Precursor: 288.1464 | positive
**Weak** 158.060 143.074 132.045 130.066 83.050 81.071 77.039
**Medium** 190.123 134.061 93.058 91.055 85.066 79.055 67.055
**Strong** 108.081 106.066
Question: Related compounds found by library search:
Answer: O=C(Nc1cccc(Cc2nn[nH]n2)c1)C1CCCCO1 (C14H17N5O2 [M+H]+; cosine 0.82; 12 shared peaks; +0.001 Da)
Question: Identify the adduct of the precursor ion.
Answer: [M+H]+
Question: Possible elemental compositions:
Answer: C11H18FN5O3 (-0.9 ppm), C14H17N5O2 (+3.1 ppm), C9H18ClN9 (+6.1 ppm), C9H17F4N5O (+7.7 ppm); 18 CHNOPSFCl formulas within 10 ppm
Question: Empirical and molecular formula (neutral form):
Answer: C14H17N5O2
Question: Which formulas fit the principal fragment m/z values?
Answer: 190.123 C12H16NO+; 134.061 C8H8NO+; 108.081 C7H10N+; 106.066 C7H8N+; 93.058 C6H7N+; 91.055 C7H7+; 85.066 C5H9O+; 79.055 C6H7+
Question: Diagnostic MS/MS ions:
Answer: 91.055 = benzyl/tropylium
Question: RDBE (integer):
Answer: 9
Question: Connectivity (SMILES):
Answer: CC1CCC(C(=O)Nc2cccc(Cc3nn[nH]n3)c2)O1
Question: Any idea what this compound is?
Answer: rac-(2R,5R)-5-methyl-N-{3-[(2H-1,2,3,4-tetrazol-5-yl)methyl]phenyl}oxolane-2-carboxamide
Question: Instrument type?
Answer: Bruker timsTOF Pro 2
Question: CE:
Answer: 40 eV
Question: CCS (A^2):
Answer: 168.4
